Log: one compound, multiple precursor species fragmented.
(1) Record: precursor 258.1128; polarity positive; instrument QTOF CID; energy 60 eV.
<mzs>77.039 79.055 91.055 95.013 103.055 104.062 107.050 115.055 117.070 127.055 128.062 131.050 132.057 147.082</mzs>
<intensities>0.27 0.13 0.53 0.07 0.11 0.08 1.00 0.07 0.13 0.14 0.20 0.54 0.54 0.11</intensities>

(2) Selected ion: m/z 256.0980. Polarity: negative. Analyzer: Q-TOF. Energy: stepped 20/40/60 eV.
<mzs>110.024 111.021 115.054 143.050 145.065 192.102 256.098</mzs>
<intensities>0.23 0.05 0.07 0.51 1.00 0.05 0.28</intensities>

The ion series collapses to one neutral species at 257.1055 from 258.1128 as [M+H]+; 257.1053 from 256.0980 as [M-H]-.
- Anyone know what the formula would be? C15H15NO3
- Which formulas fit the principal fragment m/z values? from the [M+H]+ precursor, 132.057 C9H8O+, 131.050 C9H7O+, 107.050 C7H7O+, 91.055 C7H7+, 77.039 C6H5+
- Compound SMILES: O=C(NC1CCCc2c(O)cccc21)c1ccoc1
- What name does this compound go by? N-(5-hydroxy-1,2,3,4-tetrahydronaphthalen-1-yl)furan-3-carboxamide
